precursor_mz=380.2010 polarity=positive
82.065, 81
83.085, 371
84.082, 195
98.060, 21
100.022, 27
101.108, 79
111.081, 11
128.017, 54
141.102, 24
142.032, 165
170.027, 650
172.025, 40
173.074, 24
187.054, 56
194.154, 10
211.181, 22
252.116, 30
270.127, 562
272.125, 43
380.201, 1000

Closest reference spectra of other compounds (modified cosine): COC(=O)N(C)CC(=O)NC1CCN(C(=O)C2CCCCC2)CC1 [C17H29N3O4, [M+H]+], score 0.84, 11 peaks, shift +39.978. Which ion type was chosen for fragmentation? [M+H]+. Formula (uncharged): C19H29N3O3S. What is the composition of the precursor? C19H30N3O3S+. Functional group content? amide, thioether, piperidine. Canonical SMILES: Cc1nc(SCC(=O)NC2CCN(C(=O)C3CCCCC3)CC2)oc1C. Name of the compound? N-(1-cyclohexanecarbonylpiperidin-4-yl)-2-[(4,5-dimethyl-1,3-oxazol-2-yl)sulfanyl]acetamide. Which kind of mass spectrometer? Bruker timsTOF Pro 2. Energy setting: 20/40/60 eV combined. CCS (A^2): 191.6.
